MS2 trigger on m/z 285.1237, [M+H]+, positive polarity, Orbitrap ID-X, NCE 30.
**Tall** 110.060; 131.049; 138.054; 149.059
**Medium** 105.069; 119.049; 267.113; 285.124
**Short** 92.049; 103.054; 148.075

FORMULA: C16H16N2O3
SMILES: Cc1cccc(C(=O)NCCc2ccc(C(=O)O)cc2)n1
